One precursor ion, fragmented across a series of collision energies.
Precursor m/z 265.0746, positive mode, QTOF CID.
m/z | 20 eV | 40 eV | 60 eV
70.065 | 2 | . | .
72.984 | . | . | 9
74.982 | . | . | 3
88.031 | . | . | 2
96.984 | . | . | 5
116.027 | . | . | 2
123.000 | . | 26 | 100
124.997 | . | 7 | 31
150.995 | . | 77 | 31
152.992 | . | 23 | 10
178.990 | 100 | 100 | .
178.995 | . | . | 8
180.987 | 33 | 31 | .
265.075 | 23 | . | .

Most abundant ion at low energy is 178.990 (C9H4ClO2+); at high energy it is 123.000 (C7H4Cl+).
Selected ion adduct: [M+H]+. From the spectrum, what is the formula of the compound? C13H13ClN2O2. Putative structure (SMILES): C(=O)(c1ccc(Cl)c2occc12)N1CCC(N)C1.
